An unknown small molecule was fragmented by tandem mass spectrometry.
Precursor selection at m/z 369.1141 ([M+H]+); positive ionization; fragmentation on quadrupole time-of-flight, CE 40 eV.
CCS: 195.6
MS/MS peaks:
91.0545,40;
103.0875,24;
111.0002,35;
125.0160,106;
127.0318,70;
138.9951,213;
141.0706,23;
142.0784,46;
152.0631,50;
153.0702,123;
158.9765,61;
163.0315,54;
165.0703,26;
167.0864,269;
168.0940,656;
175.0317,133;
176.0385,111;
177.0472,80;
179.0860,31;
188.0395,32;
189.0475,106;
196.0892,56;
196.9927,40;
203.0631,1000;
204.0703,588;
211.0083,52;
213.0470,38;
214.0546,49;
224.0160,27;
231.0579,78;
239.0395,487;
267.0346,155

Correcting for [M+H]+, the parent compound comes out at 369.1141 - 1.0073 = 368.1068 Da.
Within 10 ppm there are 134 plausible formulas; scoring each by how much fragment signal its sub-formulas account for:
C15H21N4O3PS -1.0 ppm, 83%
C16H21ClN4O2S -1.5 ppm, 81%
C18H22Cl2N2O2 +2.7 ppm, 95%
C9H18ClFN10OS +2.7 ppm, 82%
Assigned: C18H22Cl2N2O2; ppm error +2.7; rings + double bonds 8.
Peak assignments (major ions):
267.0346 C14H13Cl2O+, loss of C4H10N2O
239.0395 C13H13Cl2+, loss of C5H10N2O2
204.0703 C13H13Cl+, loss of C5H10ClN2O2
203.0631 C13H12Cl+, loss of C5H11ClN2O2
175.0317 C11H8Cl+, loss of C7H15ClN2O2
168.0940 C13H12+, loss of C5H11Cl2N2O2
167.0864 C13H11+, loss of C5H12Cl2N2O2
Fragments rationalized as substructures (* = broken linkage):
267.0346 *C(=O)C1C(C=C(Cl)c2ccc(Cl)cc2)C1(C)C
239.0395 *C1C(C=C(Cl)c2ccc(Cl)cc2)C1(C)C
So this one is rac-3-{[(1R,3S)-3-[2-chloro-2-(4-chlorophenyl)ethenyl]-2,2-dimethylcyclopropyl]formamido}butanamide, C18H22Cl2N2O2, with SMILES C1(C=C(Cl)c2ccc(Cl)cc2)C(C(=O)NC(C)CC(N)=O)C1(C)C.
